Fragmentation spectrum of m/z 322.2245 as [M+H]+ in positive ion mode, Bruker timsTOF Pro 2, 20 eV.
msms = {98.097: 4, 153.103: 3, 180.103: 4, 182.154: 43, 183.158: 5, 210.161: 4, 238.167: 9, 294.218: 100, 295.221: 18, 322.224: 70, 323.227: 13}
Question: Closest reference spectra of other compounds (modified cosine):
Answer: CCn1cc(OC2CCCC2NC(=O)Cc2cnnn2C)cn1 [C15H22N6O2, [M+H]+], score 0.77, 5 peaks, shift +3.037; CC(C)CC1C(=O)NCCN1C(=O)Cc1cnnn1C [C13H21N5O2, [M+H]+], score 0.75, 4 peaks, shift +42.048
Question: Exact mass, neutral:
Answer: 321.2165
Question: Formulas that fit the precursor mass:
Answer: C16H27N5O2 (+2.3 ppm), C15H31NO6 (+6.5 ppm), C13H31N5O2S (-8.2 ppm); 10 CHNOPSFCl formulas within 10 ppm
Question: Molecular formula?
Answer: C16H27N5O2
Question: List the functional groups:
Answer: amide; piperazine
Question: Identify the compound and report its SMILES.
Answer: CC1CN(C(=O)C(C)(C)C)CC(C)N1C(=O)Cc1cnnn1C
